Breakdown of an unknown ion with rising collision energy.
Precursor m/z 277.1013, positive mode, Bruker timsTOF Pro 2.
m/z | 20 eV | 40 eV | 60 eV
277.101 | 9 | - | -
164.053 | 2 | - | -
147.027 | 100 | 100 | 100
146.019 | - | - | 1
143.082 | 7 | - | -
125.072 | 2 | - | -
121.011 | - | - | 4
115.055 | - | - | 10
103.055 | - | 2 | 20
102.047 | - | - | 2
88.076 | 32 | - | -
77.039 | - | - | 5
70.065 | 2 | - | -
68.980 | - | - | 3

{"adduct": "[M+H]+", "fragments": "147.027 C9H7S+; 88.076 C4H10NO+", "formula": "C14H16N2O2S", "smiles": "O=C(NCc1cc2ccccc2s1)NC1CC(O)C1", "name": "1-[(1-benzothiophen-2-yl)methyl]-3-[(1s,3s)-3-hydroxycyclobutyl]urea"}
